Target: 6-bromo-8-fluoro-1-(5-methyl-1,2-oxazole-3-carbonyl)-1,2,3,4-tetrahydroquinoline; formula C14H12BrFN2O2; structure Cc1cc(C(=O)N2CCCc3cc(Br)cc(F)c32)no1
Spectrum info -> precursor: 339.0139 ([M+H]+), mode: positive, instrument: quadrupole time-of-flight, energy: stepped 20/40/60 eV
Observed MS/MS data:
110.024/1.00
148.057/0.08
178.067/0.15
228.990/0.09
260.096/0.32
339.014/0.22
Collision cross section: 161.9
